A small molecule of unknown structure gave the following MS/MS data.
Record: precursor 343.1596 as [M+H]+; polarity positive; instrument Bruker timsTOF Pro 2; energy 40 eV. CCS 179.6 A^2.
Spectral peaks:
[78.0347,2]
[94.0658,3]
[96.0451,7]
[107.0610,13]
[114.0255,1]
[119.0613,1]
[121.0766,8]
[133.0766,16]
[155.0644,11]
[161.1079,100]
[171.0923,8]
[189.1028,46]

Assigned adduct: [M+H]+. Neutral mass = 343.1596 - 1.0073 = 342.1523 Da.
Taking C18H22N4OS from the 54 candidates at 10 ppm (+2.6 ppm error, RDBE 10).
Diagnostic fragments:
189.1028 C11H13N2O+, loss of C7H10N2S
171.0923 C11H11N2+, loss of C7H12N2OS
161.1079 C10H13N2+, loss of C8H10N2OS
155.0644 C7H11N2S+, loss of C11H12N2O
133.0766 C8H9N2+, loss of C10H14N2OS
121.0766 C7H9N2+, loss of C11H14N2OS
107.0610 C6H7N2+, loss of C12H16N2OS
96.0451 C5H6NO+, loss of C13H17N3S
Substructure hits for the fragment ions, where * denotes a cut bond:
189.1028 *C(=O)C1CCCN(c2ccccn2)C1
161.1079 *C1CCCN(c2ccccn2)C1
155.0644 *N(c1nc(C)cs1)C1CC1
The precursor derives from N-cyclopropyl-N-(4-methyl-1,3-thiazol-2-yl)-1-(pyridin-2-yl)piperidine-3-carboxamide (C18H22N4OS), SMILES C1CCC(C(=O)N(c2nc(C)cs2)C2CC2)CN1c1ccccn1.
